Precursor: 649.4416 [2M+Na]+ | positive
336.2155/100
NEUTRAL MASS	313.2253
FORMULA	C17H31NO4
RDBE	3
INSTRUMENT	Bruker timsTOF Pro 2
COLLISION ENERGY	20 eV
CCS	262.3
